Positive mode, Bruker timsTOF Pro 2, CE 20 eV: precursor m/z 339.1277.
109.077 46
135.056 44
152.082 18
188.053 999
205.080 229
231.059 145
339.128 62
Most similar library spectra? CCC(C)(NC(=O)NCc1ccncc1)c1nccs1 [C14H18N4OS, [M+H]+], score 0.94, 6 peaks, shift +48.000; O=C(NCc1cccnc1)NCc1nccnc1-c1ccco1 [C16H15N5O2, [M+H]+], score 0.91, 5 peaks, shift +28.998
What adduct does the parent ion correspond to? [M+H]+
Exact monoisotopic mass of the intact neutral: 338.1201
Based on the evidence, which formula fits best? C18H18N4OS
Top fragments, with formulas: 231.059 C12H11N2OS+; 205.080 C11H13N2S+; 188.053 C11H10NS+
Structural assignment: CC(NC(=O)NCc1ccncc1)c1nc(-c2ccccc2)cs1
